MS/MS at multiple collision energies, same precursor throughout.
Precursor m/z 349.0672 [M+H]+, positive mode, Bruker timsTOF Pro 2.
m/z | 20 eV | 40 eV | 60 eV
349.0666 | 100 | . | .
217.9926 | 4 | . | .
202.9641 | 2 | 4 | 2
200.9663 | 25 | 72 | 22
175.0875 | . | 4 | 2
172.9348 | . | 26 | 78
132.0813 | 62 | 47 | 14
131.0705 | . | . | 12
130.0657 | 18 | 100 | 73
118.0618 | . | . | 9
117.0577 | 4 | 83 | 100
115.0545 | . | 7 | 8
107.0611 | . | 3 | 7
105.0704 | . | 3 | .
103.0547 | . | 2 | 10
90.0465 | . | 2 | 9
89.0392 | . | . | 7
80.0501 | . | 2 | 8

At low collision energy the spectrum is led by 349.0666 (C15H18BrN4O+); at high energy, 117.0577 (C8H7N+) takes over.
1. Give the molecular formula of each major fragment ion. 200.9663 C6H6BrN2O+; 172.9348 C4H2BrN2O+; 132.0813 C9H10N+; 130.0657 C9H8N+; 117.0577 C8H7N+
2. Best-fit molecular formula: C15H17BrN4O
3. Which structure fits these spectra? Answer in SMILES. C(NC(=O)c1nn(CC)cc1Br)(c1cccnc1)C1CC1
4. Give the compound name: 4-bromo-N-[cyclopropyl(pyridin-3-yl)methyl]-1-ethyl-1H-pyrazole-3-carboxamide
